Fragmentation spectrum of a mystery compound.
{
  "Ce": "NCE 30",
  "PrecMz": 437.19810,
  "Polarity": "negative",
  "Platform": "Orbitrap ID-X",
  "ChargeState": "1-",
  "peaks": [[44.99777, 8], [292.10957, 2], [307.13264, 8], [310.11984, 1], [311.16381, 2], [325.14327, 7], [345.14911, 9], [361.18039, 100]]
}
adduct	[M+HCOO]-
formula	C22H29FO5
class	Hydroxysteroids
groups	ketone; alcohol; steroid-type tetracycle
smiles	CC1CC2C3CCC4=CC(=O)C=CC4(C)C3(F)C(O)CC2(C)C1(O)C(=O)CO
